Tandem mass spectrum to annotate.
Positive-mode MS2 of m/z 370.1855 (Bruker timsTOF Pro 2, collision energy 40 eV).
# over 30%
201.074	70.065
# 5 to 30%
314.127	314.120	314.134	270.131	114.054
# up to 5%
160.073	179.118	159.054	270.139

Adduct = [M+Na]+
Neutral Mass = 347.1957
Precursor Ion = C17H25N5NaO3+
Fragments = 314.120 C13H17N5NaO3+; 270.131 C12H17N5NaO+; 201.074 C8H10N4NaO+; 114.054 C5H8NO2+; 70.065 C4H8N+
Neutral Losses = C4H8 (butene) to 314.120, C5H8O2 (C5H8O2 (Boc group as isobutene + CO2)) to 270.131
Formula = C17H25N5O3
Rdbe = 8
Groups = carbamate; pyrazole
Smiles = C1CCC1(NC(=O)OC(C)(C)C)c1noc(Cn2nc(C)cc2C)n1
Name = tert-butyl N-(1-{5-[(3,5-dimethyl-1H-pyrazol-1-yl)methyl]-1,2,4-oxadiazol-3-yl}cyclobutyl)carbamate
